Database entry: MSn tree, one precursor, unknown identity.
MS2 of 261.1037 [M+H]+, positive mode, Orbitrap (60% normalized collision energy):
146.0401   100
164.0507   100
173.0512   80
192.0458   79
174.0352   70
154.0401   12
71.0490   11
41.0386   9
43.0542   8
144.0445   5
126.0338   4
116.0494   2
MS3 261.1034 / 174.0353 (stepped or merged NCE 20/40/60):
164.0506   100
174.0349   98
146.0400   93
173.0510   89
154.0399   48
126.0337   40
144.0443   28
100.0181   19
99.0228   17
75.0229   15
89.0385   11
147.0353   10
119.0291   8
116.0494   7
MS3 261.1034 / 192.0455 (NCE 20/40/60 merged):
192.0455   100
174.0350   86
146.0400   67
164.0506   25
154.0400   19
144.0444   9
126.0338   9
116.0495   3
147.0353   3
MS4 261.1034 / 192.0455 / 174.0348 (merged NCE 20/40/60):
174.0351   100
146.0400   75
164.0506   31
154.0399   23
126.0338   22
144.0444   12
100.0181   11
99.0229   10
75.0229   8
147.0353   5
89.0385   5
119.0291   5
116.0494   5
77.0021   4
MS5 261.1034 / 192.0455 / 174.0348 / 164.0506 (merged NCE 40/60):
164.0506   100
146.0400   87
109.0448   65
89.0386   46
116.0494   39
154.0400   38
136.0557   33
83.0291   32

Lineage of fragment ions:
C14H14FN2O2+, minus C4H9NO gives C10H5FNO+
What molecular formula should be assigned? C14H13FN2O2
Structural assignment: O=C(NC1CCOC1)c1cc(F)cc2cccnc12
